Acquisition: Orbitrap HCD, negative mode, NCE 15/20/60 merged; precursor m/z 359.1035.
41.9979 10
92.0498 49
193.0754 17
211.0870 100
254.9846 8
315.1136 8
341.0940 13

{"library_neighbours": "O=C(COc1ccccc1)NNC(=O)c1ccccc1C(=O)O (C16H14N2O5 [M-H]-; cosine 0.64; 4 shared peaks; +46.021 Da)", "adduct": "[M-H]-", "neutral_mass": "360.1110", "formula": "C21H16N2O4", "fragments": "341.0940 C21H13N2O3-; 211.0870 C13H11N2O-; 41.9979 CNO-", "neutral_losses": "H2O (water) to 341.0940", "diagnostic_ions": "41.9979 = cyanate", "groups": "carboxylic acid; amide; benzene ring", "smiles": "O=C(Nc1ccccc1)c1ccccc1NC(=O)c1ccccc1C(=O)O"}
